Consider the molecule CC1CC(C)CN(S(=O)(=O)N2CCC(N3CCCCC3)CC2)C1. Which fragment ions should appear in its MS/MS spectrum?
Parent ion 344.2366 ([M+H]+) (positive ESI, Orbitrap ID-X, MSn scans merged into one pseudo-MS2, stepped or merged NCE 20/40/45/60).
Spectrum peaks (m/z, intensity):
# m/z,relative abundance
55.054,43
70.065,15
84.081,22
91.054,8
112.112,100
131.085,11
137.071,13
167.154,21
177.069,29
231.116,42
245.128,8
344.236,13
